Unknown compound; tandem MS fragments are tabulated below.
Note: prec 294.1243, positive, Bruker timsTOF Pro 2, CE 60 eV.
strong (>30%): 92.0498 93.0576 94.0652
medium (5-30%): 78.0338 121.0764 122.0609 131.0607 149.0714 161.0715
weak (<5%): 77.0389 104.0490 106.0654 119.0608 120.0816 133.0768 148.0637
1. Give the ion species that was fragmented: [M+H]+
2. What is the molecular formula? C17H15N3O2
3. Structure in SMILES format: Cc1ccc(C(=O)N2CC(Oc3ccc(C#N)cc3)C2)cn1
